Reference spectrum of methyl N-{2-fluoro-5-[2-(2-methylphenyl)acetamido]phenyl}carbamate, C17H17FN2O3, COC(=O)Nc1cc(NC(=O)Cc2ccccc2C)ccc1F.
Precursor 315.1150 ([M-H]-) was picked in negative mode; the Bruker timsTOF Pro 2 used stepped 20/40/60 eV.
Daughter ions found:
intense, > 30 %:
105.071 [C8H9-] / 177.011 [C8H2FN2O2-] / 209.037 [C9H6FN2O3-] / 315.117 [C17H16FN2O3-]
faint, ≤ 5 %:
131.052 / 183.059 [C8H8FN2O2-] / 283.091 [C16H12FN2O2-]
Collision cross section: 179.1
